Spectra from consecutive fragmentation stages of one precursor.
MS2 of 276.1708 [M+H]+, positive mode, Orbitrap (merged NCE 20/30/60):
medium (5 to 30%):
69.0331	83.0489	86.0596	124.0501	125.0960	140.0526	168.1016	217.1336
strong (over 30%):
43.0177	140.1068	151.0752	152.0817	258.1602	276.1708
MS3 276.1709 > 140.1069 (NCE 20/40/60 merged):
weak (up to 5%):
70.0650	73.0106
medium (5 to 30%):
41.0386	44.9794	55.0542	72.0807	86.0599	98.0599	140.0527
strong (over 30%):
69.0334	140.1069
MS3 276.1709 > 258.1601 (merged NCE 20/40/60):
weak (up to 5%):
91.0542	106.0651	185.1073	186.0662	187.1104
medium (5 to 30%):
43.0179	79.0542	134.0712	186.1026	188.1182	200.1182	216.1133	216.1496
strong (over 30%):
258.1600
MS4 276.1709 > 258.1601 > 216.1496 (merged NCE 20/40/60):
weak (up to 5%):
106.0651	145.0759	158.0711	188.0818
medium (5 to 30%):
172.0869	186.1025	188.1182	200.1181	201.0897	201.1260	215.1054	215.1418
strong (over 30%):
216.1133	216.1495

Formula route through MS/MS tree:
C15H22N3O2+ -(C7H8N2O)-> C8H14NO+
C15H22N3O2+ -(H2O)-> C15H20N3O+ -(C2H2O)-> C13H18N3+
Formula: C15H21N3O2
Smiles: CCc1[nH]nc(NC(=O)c2cc(C(C)C)oc2C)c1C
